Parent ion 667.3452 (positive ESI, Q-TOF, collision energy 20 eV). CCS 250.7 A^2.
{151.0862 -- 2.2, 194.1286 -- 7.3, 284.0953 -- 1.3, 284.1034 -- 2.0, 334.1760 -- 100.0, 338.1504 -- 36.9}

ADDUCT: [2M+H]+
FORMULA: C17H23N3O4
FRAGMENTS: 334.1760 C17H24N3O4+, 194.1286 C10H16N3O+
SMILES: C(=O)(OC)c1cc(CN(C)C(=O)c2cnn(C(C)(C)C)c2)oc1C
